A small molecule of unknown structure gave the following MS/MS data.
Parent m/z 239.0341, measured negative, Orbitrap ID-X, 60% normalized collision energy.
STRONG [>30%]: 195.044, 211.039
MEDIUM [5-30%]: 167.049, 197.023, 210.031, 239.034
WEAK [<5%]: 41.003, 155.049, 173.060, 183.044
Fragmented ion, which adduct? [M-H]-. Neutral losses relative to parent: CO (carbon monoxide) to 211.039. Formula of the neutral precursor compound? C14H8O4. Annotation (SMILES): O=C1c2ccccc2C(=O)c2c(O)cc(O)cc21. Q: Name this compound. Xanthopurpurin.
